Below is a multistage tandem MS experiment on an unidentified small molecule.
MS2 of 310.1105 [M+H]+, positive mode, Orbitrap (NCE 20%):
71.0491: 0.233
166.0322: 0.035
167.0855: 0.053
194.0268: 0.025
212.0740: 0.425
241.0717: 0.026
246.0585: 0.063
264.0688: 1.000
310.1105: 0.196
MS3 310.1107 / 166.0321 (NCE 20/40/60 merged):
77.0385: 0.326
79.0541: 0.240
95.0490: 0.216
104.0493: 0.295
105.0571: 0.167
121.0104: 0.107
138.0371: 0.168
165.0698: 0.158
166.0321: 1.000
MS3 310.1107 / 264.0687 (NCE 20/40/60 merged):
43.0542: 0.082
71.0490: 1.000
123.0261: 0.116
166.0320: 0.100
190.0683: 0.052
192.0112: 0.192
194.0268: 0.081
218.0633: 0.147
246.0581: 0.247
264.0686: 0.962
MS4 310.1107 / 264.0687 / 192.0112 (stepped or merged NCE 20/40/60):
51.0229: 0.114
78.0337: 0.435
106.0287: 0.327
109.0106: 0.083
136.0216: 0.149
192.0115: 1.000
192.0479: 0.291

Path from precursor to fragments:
C15H20NO4S+, minus C7H12O3 gives C8H8NOS+
C15H20NO4S+, minus C2H6O gives C13H14NO3S+, minus C4H8O gives C9H6NO2S+
Provide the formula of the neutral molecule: C15H19NO4S. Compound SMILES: CCOC(=O)c1c(NC(=O)C2CCCO2)sc2c1CCC2.
